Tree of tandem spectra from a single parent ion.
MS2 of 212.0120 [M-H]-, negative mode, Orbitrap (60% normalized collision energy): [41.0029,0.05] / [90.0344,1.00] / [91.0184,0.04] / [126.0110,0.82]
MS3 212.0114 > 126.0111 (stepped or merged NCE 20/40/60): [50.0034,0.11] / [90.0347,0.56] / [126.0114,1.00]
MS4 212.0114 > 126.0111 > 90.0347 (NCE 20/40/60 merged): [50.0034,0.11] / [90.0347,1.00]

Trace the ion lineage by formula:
C9H7ClNO3- -(C3H2O3)-> C6H5ClN- -(ClH)-> C6H4N-
Formula	C9H8ClNO3
Smiles	CC(=O)Nc1c(Cl)cccc1C(=O)O
